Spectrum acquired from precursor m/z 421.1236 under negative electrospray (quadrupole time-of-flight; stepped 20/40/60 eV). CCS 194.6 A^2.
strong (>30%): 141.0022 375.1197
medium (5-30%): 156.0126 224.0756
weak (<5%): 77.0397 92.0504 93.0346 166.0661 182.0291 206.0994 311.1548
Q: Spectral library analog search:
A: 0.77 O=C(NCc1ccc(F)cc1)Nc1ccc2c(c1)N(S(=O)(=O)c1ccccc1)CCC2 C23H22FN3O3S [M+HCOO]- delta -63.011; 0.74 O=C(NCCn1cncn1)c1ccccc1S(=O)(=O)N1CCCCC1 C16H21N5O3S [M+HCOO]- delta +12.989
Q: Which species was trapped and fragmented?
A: [M+HCOO]-
Q: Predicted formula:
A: C19H21FN2O3S
Q: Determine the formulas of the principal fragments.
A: 375.1197 C19H20FN2O3S-, 224.0756 C11H14NO2S-, 156.0126 C6H6NO2S-, 77.0397 C6H5-
Q: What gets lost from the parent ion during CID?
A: CH2O2 (formic acid from the adduct) to 375.1197
Q: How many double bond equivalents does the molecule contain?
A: 10
Q: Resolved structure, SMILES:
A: c1cc(F)cc(CNC(=O)C2CCCN(S(=O)(=O)c3ccccc3)C2)c1
